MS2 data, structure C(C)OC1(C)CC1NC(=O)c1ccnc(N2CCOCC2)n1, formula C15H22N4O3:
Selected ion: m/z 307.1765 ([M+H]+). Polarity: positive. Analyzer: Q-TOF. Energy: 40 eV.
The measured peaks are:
86.0607 (13, C4H8NO+), 93.0455 (25), 95.0613 (13), 107.0513 (15), 120.0568 (18, C6H6N3+), 122.0716 (32, C6H8N3+), 164.0829 (100, C8H10N3O+), 166.0982 (22, C8H12N3O+)
